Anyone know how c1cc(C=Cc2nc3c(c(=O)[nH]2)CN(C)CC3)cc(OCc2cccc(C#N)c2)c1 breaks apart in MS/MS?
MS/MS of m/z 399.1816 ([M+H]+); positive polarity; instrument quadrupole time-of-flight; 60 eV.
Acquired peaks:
240.0893=165 C14H12N2O2+, 239.0825=154 C14H11N2O2+
211.0874=999 C13H11N2O+, 197.0724=81 C12H9N2O+
184.0995=170 C12H12N2+, 184.0641=439 C11H8N2O+
183.0925=319 C12H11N2+, 169.0765=92 C11H9N2+
156.0687=80, 155.0610=39
117.0575=86 C8H7N+, 116.0505=105 C8H6N+
96.0449=44
Ion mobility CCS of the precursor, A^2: 193.2
